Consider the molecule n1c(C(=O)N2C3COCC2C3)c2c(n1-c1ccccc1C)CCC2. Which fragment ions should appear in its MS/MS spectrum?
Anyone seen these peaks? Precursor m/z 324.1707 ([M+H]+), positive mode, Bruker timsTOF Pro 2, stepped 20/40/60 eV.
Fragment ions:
HIGH	225.103 [C14H13N2O+], 324.171 [C19H22N3O2+]
MID	91.054 [C7H7+], 169.078 [C11H9N2+], 170.097, 224.117 [C14H14N3+]
LOW	130.066, 131.073, 142.066, 156.076, 157.086, 168.076, 181.079, 182.085 [C12H10N2+], 196.098 [C13H12N2+], 197.107 [C13H13N2+], 243.113
Collision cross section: 177.7
